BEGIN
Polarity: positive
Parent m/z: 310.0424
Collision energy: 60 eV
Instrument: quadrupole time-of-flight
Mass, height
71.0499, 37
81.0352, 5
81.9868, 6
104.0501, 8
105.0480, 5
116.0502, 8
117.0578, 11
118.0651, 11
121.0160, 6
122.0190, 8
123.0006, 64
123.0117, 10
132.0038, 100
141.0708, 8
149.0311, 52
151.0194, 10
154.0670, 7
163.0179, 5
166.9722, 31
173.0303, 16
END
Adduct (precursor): [M+H]+. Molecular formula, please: C13H12ClN3O2S. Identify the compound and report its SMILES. O=C(Nc1cccc(-c2nnsc2Cl)c1)C1CCCO1.
